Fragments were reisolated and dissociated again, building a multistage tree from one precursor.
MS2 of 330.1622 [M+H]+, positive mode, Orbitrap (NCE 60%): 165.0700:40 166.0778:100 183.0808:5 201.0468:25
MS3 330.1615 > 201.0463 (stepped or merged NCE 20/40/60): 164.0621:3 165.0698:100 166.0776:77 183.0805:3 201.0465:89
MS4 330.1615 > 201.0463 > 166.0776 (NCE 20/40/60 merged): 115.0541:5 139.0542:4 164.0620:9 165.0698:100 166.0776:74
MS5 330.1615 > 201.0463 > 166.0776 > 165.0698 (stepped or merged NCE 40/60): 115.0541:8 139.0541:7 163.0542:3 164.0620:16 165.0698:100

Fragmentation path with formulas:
C20H25ClNO+ -(C7H15NO)-> C13H10Cl+ -(Cl)-> C13H10+ -(H)-> C13H9+
1. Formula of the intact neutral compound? C20H24ClNO
2. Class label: Diphenylmethanes
3. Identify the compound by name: cloperastine
4. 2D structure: Clc1ccc(C(OCCN2CCCCC2)c2ccccc2)cc1
